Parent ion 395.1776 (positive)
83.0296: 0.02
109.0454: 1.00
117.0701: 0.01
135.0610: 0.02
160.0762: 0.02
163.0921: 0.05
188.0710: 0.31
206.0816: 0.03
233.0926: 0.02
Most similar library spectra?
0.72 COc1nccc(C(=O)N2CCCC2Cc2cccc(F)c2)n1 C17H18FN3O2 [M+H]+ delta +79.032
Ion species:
[M+H]+
Chemical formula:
C23H23FN2O3
Ion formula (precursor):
C23H24FN2O3+
Inferred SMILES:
COc1cccc2c(=O)c(C)c(C(=O)NC(c3ccc(F)cc3)C3CCC3)[nH]c12
Which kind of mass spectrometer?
Bruker timsTOF Pro 2
Collision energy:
40 eV
Collision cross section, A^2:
198.3
